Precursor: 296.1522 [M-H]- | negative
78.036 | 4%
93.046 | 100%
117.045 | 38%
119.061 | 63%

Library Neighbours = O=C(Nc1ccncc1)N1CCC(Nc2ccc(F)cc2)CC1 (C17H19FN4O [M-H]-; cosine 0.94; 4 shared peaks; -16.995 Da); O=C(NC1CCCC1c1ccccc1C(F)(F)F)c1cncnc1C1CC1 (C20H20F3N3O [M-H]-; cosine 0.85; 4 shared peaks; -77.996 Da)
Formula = C16H19N5O
Fragments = 119.061 C7H7N2-, 117.045 C7H5N2-, 93.046 C5H5N2-
Name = 4-[(pyridin-3-yl)amino]-N-(pyridin-4-yl)piperidine-1-carboxamide
Smiles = n1ccc(NC(=O)N2CCC(Nc3cccnc3)CC2)cc1
Instrument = Bruker timsTOF Pro 2
Collision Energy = 60 eV
Ccs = 178.8
